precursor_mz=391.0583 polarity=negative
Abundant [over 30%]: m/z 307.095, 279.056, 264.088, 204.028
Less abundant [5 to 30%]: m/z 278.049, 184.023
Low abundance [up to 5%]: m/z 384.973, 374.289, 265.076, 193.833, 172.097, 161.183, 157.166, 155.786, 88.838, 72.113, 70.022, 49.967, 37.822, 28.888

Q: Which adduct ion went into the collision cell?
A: [M-H]-
Q: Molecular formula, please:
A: C15H15F3N2O5S
Q: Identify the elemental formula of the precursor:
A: C15H14F3N2O5S-
Q: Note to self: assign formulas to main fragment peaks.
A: 278.049 C13H12NO4S-, 204.028 C8H5F3NO2-
Q: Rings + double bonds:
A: 8
Q: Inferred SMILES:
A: NC(=O)C1CCS(=O)(=O)C12CN(C(=O)c1ccc(C(F)(F)F)c(O)c1)C2
Q: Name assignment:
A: 2-[3-hydroxy-4-(trifluoromethyl)benzoyl]-5,5-dioxo-5lambda6-thia-2-azaspiro[3.4]octane-8-carboxamide
Q: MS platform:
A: Bruker timsTOF Pro 2
Q: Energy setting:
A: 40 eV
Q: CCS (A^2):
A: 188.5
